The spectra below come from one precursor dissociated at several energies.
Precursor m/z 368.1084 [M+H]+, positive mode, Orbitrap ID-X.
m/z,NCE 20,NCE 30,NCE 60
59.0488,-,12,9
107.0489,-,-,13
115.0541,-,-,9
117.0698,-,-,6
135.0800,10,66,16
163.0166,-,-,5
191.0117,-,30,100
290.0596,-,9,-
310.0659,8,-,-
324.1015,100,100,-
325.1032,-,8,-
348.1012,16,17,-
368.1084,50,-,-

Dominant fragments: 348.1012 C17H14BF3NO3+, 191.0117 C8H3F4O+, 135.0800 C9H11O+, 59.0488 C3H7O+
Composition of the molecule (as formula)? C17H14BF4NO3
Putative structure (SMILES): CC1(C)OB(O)c2cc(NC(=O)c3ccc(F)cc3C(F)(F)F)ccc21
Name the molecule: Acoziborole
